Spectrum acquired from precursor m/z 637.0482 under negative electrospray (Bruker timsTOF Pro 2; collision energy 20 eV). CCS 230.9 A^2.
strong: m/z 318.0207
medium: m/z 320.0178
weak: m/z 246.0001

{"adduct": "[2M-H]-", "formula": "C12H14ClNO5S", "smiles": "C1(CO)CCN1S(=O)(=O)c1cc(C(=O)O)cc(Cl)c1C"}
